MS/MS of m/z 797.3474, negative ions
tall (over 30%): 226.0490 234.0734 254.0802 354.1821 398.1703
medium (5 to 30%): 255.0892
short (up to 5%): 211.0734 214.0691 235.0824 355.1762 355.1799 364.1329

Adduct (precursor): [2M-H]-. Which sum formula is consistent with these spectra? C19H24F3N3O3. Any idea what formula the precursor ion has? C38H47F6N6O6-. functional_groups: carboxylic acid, amide, tertiary amine, aniline nitrogen, benzene ring, piperazine, trifluoromethyl. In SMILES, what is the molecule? c1cc(C(F)(F)F)cc(CNC(=O)C2(C(=O)O)CCC2)c1N1CCN(C)CC1. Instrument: Bruker timsTOF Pro 2. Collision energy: 40 eV. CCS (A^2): 265.4.
